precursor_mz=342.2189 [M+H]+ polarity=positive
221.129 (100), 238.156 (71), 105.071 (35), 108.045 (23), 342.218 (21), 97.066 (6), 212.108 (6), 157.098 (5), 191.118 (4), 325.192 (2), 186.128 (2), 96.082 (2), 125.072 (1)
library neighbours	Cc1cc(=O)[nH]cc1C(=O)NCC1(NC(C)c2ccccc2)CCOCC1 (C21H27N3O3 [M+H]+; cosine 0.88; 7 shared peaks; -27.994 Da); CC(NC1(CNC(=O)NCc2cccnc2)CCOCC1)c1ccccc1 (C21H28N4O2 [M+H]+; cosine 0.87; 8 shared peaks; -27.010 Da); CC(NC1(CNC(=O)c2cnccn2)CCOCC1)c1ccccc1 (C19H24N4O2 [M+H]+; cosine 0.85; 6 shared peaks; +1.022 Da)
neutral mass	341.2103
candidate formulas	C14H29F2N3O4 (-2.9 ppm), C20H27N3O2 (+3.8 ppm), C15H28ClN7 (+6.3 ppm), C15H27F4N3O (+7.6 ppm), C10H31N9S2 (-8.1 ppm); 27 CHNOPSFCl formulas within 10 ppm
formula	C20H27N3O2
fragments	238.156 C12H20N3O2+, 221.129 C12H17N2O2+, 108.045 C6H6NO+, 105.071 C8H9+, 97.066 C6H9O+
rdbe	9
smiles	CC(NC1(CNC(=O)c2cccn2C)CCOCC1)c1ccccc1
instrument	Bruker timsTOF Pro 2
collision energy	20 eV
ccs	185.1
